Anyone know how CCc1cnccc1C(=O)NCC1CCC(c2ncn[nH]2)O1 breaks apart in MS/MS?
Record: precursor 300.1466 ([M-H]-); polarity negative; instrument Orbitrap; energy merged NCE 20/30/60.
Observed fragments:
41.014:31
41.998:74 CNO-
68.025:40 C2H2N3-
84.009:39 C3H2NO2-
94.041:34 C4H4N3-
96.020:58 C3H2N3O-
108.056:587 C5H6N3-
149.071:88 C8H9N2O-
175.087:31 C10H11N2O-
191.082:365 C10H11N2O2-
231.113:20 C13H15N2O2-
282.135:85 C15H16N5O-
300.146:999 C15H18N5O2-
